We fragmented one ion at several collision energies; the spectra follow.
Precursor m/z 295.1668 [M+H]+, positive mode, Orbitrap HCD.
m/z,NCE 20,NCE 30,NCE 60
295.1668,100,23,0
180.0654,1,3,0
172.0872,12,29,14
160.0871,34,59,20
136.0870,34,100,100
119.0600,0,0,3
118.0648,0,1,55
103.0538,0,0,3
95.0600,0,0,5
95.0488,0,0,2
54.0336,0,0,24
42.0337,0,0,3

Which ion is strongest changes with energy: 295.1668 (C16H19N6+) at the low end, 136.0870 (C7H10N3+) at the high end.
FORMULA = C16H18N6
SMILES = Cn1c(CNc2cc(C)nc(C)n2)nnc1-c1ccccc1
NAME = 2,6-dimethyl-N-[(4-methyl-5-phenyl-4H-1,2,4-triazol-3-yl)methyl]pyrimidin-4-amine
